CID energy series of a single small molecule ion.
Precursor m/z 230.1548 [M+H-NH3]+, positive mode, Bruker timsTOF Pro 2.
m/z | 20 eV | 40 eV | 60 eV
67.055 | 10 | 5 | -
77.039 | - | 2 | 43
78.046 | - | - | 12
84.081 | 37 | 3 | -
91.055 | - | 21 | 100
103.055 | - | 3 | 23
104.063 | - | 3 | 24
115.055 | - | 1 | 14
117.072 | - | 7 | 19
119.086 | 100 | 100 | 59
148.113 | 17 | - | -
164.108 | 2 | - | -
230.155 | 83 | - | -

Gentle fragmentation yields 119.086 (C9H11+) as the main ion, while stronger fragmentation makes 91.055 (C7H7+) the main ion.
{"fragments": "148.113 C10H14N+; 119.086 C9H11+; 117.072 C9H9+; 115.055 C9H7+; 104.063 C8H8+; 103.055 C8H7+; 91.055 C7H7+; 84.081 C5H10N+", "formula": "C15H22N2O", "smiles": "Cc1ccc(C)c(CC(=O)NCC(N)C2CC2)c1", "name": "N-(2-amino-2-cyclopropylethyl)-2-(2,5-dimethylphenyl)acetamide"}
